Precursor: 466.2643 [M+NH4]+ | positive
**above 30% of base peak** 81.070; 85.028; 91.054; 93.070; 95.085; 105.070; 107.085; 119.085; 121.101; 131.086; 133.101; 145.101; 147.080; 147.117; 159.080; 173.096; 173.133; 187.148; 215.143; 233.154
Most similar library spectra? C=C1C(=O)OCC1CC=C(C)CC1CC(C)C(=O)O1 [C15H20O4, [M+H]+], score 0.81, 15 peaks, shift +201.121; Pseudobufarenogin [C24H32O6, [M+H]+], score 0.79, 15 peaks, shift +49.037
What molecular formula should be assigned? C21H36O10
Predicted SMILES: CC(C)(OC1OC(CO)C(O)C(O)C1O)C1CCC(O)(CO)C2CC(=O)C(C)(O)C2C1
Library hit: Atractyloside A
MS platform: Orbitrap ID-X
Which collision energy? NCE 60%
